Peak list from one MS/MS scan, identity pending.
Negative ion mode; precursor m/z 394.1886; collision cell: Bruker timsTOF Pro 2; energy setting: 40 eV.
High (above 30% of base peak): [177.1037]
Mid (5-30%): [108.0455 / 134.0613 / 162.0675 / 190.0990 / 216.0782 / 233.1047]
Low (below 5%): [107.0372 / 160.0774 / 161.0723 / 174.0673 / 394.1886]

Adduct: [M-H]-
Neutral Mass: 395.1957
Precursor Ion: C21H24N5O3-
Formula: C21H25N5O3
Rdbe: 12
Groups: amide; phenol; aniline nitrogen; benzene ring; piperazine; pyrazole; pyrimidine
Smiles: C(=O)(CCc1c(C)nc2cc(O)nn2c1C)N1CCN(c2ccccc2O)CC1
